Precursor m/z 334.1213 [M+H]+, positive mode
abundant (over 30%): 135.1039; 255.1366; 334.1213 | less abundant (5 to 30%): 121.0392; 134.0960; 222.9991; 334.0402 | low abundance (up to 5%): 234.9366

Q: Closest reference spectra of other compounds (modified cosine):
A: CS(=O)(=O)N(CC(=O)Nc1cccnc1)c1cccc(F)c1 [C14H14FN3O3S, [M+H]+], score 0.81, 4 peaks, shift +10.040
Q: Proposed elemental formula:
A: C16H19N3O3S
Q: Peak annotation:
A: 255.1366 C15H17N3O+; 135.1039 C9H13N+; 121.0392 C6H5N2O+
Q: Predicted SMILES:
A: Cc1ccc(C)c(N(CC(=O)Nc2cccnc2)S(C)(=O)=O)c1
Q: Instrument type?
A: Orbitrap ID-X
Q: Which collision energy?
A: NCE 20
